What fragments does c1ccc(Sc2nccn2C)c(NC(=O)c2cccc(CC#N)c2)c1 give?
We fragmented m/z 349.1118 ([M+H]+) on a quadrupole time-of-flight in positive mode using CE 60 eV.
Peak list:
FAINT, below 5%: 90.0347 174.0248 299.1305
MODERATE, 5-30%: 144.0450 144.0568
INTENSE, above 30% of base peak: 89.0393 116.0501
